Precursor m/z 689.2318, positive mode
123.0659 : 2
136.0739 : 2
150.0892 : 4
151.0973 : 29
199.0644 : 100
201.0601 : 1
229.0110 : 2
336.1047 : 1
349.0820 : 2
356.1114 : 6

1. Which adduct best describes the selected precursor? [2M+Na]+
2. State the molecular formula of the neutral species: C15H21F2NO3S
3. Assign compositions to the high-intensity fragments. 150.0892 C7H13NNaO+
4. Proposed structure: CC(C(=O)NC(C)(C)C)S(=O)Cc1cccc(OC(F)F)c1
5. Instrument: Bruker timsTOF Pro 2
6. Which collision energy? 60 eV
7. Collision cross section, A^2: 257.3
